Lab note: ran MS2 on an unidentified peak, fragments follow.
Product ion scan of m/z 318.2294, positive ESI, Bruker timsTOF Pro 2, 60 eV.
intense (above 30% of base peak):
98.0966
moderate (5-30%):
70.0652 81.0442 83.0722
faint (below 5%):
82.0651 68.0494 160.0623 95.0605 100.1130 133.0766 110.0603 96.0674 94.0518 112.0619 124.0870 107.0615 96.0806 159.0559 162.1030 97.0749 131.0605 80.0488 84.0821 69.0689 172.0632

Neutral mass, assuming [M+H]+: 318.2294 - 1.0073 = 317.2221 Da.
A 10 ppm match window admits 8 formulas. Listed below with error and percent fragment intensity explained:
C17H27N5O +1.8 ppm, 100%
C14H28FN5O2 -1.8 ppm, 95%
C15H32N3O2P -3.4 ppm, 96%
C14H31N5OS -8.9 ppm, 93%
C17H27N5O explains the most fragment signal, so it is taken as the formula (+1.8 ppm, 7 rings plus double bonds).
Given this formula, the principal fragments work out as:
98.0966 C6H12N+, loss of C11H16N4O
95.0605 C5H7N2+, loss of C12H21N3O
83.0722 C5H9N+, loss of C12H19N4O
82.0651 C5H8N+, loss of C12H20N4O
81.0442 C4H5N2+, loss of C13H23N3O
70.0652 C4H8N+, loss of C13H20N4O; pyrrolinium (proline/pyrrolidine immonium)
68.0494 C4H6N+, loss of C13H22N4O
Substructures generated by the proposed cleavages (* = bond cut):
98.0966 *CN(CC)C1CC1
95.0605 *Cc1ncccn1
83.0722 *N(CC)C1CC1
82.0651 *N(CC)C1CC1
Conclusion: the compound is c1(CN(C)C2CCN(C(=O)CN(CC)C3CC3)C2)ncccn1, formula C17H27N5O.
